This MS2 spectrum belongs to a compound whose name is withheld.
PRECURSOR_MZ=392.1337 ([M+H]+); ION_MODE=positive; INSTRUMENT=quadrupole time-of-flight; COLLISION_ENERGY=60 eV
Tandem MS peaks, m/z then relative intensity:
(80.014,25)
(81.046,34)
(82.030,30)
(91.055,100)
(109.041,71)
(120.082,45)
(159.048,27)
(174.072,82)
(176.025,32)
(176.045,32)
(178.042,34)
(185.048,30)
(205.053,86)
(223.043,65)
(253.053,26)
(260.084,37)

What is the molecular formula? C18H16F3N5O2. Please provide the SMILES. COc1ccc(-n2ncc(C(=O)N(C)c3cccc(C)c3)c2C(F)(F)F)nn1.
